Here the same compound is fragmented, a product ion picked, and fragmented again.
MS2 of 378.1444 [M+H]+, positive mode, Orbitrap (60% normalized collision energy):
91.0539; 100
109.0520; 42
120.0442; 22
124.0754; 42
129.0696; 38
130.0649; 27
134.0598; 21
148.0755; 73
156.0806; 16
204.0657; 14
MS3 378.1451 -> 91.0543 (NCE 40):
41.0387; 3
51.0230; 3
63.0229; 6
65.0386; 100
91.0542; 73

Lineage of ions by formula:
C21H20N3O4+ -(C14H13N3O4)-> C7H7+
FORMULA: C21H19N3O4
CLASS: Organic acids and derivatives > Carboxylic acids and derivatives > Amino acids, peptides, and analogues
SMILES: CN1C(=O)C(NC(=O)c2cc(Cc3ccccc3)on2)COc2ccccc21
